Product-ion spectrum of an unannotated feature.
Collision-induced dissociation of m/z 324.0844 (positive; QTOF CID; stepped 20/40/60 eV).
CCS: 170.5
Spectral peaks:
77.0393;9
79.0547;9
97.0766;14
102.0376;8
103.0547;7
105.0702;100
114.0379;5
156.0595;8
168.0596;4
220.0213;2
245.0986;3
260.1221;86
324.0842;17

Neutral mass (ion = [M+H]+): 324.0844 - 1.0073 = 323.0771 Da.
Candidates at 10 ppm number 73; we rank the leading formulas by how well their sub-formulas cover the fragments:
C14H17N3O2S2 +2.8 ppm, 100%
C13H19ClFNO3S +4.0 ppm, 94%
C12H19FNO4PS +4.6 ppm, 94%
Best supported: C14H17N3O2S2, mass error +2.8 ppm, RDBE 8.
MS2 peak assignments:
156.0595 C6H10N3S+, loss of C8H8O2S
105.0702 C8H9+, loss of C6H9N3O2S2
103.0547 C8H7+, loss of C6H11N3O2S2
79.0547 C6H7+, loss of C8H11N3O2S2
77.0393 C6H5+, loss of C8H13N3O2S2; phenyl
Pretty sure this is Cc1ccc(CS(=O)(=O)c2nnc(N3CCCC3)s2)cc1 - formula checks out as C14H17N3O2S2.
